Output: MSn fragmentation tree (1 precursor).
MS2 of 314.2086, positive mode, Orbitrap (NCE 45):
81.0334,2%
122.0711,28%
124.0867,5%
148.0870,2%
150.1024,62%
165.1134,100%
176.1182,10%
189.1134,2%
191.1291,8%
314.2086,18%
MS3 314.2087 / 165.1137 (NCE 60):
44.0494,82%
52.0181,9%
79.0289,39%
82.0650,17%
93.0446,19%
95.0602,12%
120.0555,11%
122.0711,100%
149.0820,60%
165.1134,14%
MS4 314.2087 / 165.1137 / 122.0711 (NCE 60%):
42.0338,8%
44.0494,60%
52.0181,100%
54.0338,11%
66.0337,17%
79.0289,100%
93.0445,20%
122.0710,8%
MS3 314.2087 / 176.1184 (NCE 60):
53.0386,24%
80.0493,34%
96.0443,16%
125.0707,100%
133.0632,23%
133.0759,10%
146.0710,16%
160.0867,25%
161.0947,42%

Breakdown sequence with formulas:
C16H24N7+, minus C8H11N3 gives C8H13N4+, minus C2H5N gives C6H8N3+
C16H24N7+, minus C6H10N4 gives C10H14N3+
Adduct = [M+H]+
Formula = C16H23N7
Smiles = CCc1cnc(N2CCN(c3ccc(N(C)C)nn3)CC2)nc1
Name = 6-[4-(5-Ethylpyrimidin-2-yl)piperazin-1-yl]-N,N-dimethylpyridazin-3-amine
